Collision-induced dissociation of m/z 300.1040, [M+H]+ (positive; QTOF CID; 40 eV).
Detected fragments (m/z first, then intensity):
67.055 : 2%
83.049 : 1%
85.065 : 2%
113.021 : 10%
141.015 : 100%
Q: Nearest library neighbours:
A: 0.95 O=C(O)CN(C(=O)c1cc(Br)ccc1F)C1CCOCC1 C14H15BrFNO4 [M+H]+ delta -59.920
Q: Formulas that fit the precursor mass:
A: C14H15F2NO4 (-0.6 ppm), C12H18ClN5S (-1.4 ppm), C8H16F2N5O3P (+2.8 ppm); 40 CHNOPSFCl formulas within 10 ppm
Q: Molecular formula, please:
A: C14H15F2NO4
Q: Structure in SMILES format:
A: O=C(O)CN(C(=O)c1cc(F)ccc1F)C1CCOCC1
